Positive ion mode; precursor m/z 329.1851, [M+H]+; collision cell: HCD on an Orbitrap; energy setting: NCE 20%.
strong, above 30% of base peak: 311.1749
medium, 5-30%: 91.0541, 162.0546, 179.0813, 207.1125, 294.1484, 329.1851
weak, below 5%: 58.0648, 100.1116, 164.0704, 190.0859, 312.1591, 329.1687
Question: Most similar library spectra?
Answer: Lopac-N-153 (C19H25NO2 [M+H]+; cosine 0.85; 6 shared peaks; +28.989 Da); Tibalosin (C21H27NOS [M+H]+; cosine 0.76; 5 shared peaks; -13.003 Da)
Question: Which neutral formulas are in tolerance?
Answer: C16H28ClF3O (-0.8 ppm), C14H24F4N2O2 (+1.3 ppm), C19H24N2O3 (-2.6 ppm); 18 CHNOPSFCl formulas within 5 ppm
Question: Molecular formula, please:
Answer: C19H24N2O3
Question: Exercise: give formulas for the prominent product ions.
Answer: 311.1749 C19H23N2O2+, 294.1484 C19H20NO2+, 207.1125 C11H15N2O2+, 179.0813 C9H11N2O2+, 162.0546 C9H8NO2+
Question: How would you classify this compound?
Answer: Benzene and substituted derivatives / Benzoic acids and derivatives
Question: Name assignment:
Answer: labetalol
Question: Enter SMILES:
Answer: CC(CCc1ccccc1)NCC(O)c1ccc(O)c(C(N)=O)c1
